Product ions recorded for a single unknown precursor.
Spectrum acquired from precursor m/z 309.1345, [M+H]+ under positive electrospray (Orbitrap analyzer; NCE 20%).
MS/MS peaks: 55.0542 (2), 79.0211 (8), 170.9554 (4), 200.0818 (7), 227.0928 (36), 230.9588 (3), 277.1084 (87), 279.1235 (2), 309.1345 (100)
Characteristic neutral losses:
CH4O (methanol) to 277.1084
Chemical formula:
C17H16N4O2
Proposed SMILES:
COCC#CCn1cnc2c(cnn2-c2ccc(C)cc2)c1=O
Record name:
5-(4-methoxybut-2-yn-1-yl)-1-(4-methylphenyl)-1H,4H,5H-pyrazolo[3,4-d]pyrimidin-4-one
